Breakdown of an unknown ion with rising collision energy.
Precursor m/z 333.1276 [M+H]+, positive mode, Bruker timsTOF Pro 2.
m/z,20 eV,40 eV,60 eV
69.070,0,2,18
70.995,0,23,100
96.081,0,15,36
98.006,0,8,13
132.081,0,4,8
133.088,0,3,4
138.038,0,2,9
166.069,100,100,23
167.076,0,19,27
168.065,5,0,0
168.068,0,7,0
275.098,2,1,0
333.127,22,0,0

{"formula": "C17H20N2O3S", "smiles": "NC(=O)COc1ccc(OCc2csc(C3CCCC3)n2)cc1"}
